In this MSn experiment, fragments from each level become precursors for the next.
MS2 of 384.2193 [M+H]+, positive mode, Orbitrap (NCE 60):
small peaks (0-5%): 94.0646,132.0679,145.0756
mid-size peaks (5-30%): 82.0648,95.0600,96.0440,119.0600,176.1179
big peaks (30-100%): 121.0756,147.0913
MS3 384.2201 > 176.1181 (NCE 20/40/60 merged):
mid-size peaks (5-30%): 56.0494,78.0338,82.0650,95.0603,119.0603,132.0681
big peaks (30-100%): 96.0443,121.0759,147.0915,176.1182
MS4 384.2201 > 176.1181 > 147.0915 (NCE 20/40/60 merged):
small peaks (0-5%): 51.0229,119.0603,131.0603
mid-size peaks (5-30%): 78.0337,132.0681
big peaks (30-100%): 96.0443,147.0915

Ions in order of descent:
C21H27FN5O+ -(C11H13FN2O)-> C10H14N3+ -(CH3N)-> C9H11N2+
Q: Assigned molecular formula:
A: C21H26FN5O
Q: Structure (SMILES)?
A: c1cccnc1N1CCN(CC(=O)N2CCCN(C)c3cc(F)ccc32)CC1
